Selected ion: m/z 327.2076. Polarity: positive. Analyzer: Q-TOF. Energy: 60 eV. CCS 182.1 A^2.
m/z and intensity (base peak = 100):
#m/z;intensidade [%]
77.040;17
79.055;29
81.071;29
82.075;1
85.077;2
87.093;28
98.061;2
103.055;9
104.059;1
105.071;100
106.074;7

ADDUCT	[M+H]+
FORMULA	C20H26N2O2
NAME	1-[4-(cyclohex-3-ene-1-carbonyl)piperazin-1-yl]-2-(4-methylphenyl)ethan-1-one
SMILES	C1CN(C(=O)C2CC=CCC2)CCN1C(=O)Cc1ccc(C)cc1
